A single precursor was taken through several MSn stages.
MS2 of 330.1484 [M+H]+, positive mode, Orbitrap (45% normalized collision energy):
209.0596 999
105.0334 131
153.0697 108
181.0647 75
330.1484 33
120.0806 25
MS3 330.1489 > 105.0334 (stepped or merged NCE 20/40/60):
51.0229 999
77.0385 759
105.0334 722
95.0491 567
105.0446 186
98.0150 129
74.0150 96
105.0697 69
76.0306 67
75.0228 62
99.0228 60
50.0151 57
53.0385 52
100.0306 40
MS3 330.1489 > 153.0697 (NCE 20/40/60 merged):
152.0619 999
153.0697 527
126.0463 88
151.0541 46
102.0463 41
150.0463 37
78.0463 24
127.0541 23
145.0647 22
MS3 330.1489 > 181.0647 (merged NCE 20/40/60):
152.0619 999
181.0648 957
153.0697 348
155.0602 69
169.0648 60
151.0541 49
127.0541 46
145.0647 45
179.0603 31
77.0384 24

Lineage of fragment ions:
C22H20NO2+ -(C15H15NO)-> C7H5O+
C22H20NO2+ -(C10H11NO2)-> C12H9+
C22H20NO2+ -(C9H11NO)-> C13H9O+
Best-fit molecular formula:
C22H19NO2
SMILES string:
CCc1ccccc1NC(=O)c1ccc(C(=O)c2ccccc2)cc1
